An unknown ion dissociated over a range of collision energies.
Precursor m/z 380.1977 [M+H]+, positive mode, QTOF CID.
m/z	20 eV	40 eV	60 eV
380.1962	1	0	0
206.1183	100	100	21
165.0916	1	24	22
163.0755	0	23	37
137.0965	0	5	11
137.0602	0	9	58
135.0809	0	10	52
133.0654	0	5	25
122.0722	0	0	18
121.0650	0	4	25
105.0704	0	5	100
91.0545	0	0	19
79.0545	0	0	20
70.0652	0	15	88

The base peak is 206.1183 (C12H16NO2+) when the collision energy is low and 105.0704 (C8H9+) when it is high.
FRAGMENTS: 206.1183 C12H16NO2+; 165.0916 C10H13O2+; 163.0755 C10H11O2+; 137.0965 C9H13O+; 137.0602 C8H9O2+; 135.0809 C9H11O+; 133.0654 C9H9O+; 122.0722 C6H8N3+
FORMULA: C22H25N3O3
SMILES: COc1ccc2c(c1)OCCN(C(C)c1nnc(-c3ccc(C)c(C)c3)o1)C2
